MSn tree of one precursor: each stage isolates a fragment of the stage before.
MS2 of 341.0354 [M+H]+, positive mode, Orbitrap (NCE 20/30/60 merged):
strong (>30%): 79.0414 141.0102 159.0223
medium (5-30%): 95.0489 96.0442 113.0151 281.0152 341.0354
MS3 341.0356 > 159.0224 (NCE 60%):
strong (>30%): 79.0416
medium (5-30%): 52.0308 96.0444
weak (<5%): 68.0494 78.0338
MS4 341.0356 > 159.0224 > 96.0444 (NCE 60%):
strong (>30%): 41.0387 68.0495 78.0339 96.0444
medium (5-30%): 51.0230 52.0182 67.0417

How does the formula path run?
C14H14ClN2O4S+ -(C9H7ClO2)-> C5H7N2O2S+
{"formula": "C14H13ClN2O4S", "smiles": "O=C(O)CC(NS(=O)(=O)c1cccnc1)c1cccc(Cl)c1"}
